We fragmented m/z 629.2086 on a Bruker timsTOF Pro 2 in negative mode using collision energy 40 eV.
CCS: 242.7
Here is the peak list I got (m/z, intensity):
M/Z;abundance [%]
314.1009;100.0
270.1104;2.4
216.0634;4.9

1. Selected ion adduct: [2M-H]-
2. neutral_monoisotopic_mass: 315.1082
3. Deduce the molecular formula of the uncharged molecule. C15H16F3NO3
4. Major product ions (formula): 314.1009 C15H15F3NO3-
5. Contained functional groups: carboxylic acid, amide, benzene ring, trifluoromethyl
6. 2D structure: O=C(CCc1cccc(C(F)(F)F)c1)NC1CC(C(=O)O)C1
